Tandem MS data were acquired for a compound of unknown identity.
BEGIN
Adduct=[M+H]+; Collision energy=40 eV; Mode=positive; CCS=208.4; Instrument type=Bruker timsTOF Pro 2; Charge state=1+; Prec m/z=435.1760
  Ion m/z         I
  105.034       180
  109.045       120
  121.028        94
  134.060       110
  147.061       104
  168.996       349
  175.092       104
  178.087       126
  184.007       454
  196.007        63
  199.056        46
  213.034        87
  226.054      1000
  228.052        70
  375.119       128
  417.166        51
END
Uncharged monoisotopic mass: 434.1676
Assign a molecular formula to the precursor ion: C22H28FN2O4S+
Main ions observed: 375.119 C19H20FN2O3S+, 226.054 C10H12NO3S+, 184.007 C7H6NO3S+, 168.996 C7H5O3S+, 105.034 C7H5O+
Annotation, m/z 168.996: C7H5O3S+
Anyone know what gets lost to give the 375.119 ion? C3H8O
What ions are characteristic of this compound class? 109.045 = fluorobenzyl, 105.034 = benzoyl
Deduce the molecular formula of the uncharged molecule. C22H27FN2O4S
In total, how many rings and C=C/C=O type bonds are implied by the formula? 10
What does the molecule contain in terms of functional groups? amide; alcohol; sulfonamide; benzene ring; piperidine; aryl fluoride
SMILES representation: CC(C)NS(=O)(=O)c1cccc(C(=O)N2CCC(O)(Cc3ccccc3F)CC2)c1
